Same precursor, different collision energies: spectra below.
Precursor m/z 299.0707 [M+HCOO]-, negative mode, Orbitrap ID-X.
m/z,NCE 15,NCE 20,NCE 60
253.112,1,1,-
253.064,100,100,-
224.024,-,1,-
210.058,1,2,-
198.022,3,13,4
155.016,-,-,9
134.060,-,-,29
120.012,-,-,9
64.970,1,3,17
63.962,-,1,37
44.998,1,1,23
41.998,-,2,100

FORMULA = C11H14N2O3S
SMILES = Cc1ccc(S(=O)(=O)NC2CC2)cc1C(N)=O
